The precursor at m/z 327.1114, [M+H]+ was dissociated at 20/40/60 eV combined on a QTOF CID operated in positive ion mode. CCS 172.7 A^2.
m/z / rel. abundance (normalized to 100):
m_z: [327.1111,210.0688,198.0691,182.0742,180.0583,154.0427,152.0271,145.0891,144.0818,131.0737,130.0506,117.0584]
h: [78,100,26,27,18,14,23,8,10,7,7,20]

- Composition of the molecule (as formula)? C15H19ClN2O4
- Key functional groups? carboxylic acid; amide; aniline nitrogen; benzene ring; morpholine; aryl chloride
- Compound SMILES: C1CN(c2ccc(Cl)cc2CNC(=O)C(C)C(=O)O)CCO1
- Compound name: 2-({[5-chloro-2-(morpholin-4-yl)phenyl]methyl}carbamoyl)-2-methylacetic acid
